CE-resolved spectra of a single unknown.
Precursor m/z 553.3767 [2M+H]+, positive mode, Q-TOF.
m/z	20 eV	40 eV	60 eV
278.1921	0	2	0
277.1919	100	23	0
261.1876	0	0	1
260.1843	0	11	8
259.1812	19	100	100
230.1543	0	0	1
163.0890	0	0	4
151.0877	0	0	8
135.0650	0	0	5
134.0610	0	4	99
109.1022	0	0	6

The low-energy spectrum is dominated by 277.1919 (C16H25N2O2+), the high-energy spectrum by 259.1812 (C16H23N2O+).
Assigned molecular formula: C16H24N2O2. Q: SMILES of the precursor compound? NC(=O)c1cccc(CNCC2(O)CCCCCC2)c1.
